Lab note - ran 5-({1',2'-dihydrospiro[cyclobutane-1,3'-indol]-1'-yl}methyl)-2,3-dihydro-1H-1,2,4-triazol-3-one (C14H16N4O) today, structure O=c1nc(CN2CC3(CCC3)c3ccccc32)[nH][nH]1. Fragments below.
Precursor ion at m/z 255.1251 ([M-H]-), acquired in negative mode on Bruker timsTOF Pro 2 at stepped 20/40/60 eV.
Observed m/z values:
97.0271 123
98.0350 65
128.0505 29
130.0655 168
158.0970 109
227.0934 999
255.1240 783
